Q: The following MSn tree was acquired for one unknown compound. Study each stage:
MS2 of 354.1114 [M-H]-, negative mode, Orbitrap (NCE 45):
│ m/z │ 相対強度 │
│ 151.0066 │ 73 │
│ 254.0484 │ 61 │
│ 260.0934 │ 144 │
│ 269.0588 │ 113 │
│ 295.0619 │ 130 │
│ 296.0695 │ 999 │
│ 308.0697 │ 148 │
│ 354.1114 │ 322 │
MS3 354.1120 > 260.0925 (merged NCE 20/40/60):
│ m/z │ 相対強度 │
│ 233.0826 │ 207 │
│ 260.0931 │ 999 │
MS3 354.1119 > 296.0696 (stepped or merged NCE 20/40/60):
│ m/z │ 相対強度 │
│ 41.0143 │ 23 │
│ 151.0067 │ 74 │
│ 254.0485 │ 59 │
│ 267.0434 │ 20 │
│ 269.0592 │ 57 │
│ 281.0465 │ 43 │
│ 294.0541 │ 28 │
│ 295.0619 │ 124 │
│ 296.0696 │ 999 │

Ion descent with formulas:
C18H17ClN5O- -(C3H7ClO)-> C15H10N5-
C18H17ClN5O- -(C3H6O)-> C15H11ClN5-
Formula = C18H18ClN5O
Smiles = OCCCNc1cc(-c2ccnc(Nc3cccc(Cl)c3)n2)ccn1
